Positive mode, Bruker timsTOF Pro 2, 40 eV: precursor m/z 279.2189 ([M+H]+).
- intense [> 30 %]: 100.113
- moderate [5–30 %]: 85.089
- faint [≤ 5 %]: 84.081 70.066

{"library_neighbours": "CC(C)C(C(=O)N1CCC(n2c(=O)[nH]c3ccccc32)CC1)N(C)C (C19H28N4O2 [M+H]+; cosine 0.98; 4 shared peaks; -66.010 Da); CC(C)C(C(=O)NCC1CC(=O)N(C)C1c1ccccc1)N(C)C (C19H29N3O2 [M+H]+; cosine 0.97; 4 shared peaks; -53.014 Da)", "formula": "C15H26N4O", "fragments": "100.113 C6H14N+; 85.089 C5H11N+", "diagnostic_ions": "84.081 = tetrahydropyridinium (piperidine type)", "smiles": "CC(C)C(C(=O)N1CCC(c2c[nH]cn2)CC1)N(C)C"}
